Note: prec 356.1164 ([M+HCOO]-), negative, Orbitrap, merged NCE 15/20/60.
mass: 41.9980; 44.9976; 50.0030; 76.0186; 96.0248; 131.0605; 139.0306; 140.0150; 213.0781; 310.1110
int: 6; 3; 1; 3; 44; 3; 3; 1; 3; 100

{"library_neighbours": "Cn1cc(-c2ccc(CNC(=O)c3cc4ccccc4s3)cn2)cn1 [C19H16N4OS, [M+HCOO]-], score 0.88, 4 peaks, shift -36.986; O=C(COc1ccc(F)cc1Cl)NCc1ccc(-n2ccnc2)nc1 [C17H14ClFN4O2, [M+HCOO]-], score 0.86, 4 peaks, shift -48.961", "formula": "C16H14FN5O", "fragments": "310.1110 C16H13FN5O-, 96.0248 C5H3FN-, 76.0186 C5H2N-, 41.9980 CNO-", "smiles": "Cn1cc(-c2ncccc2CNC(=O)c2cncc(F)c2)cn1"}
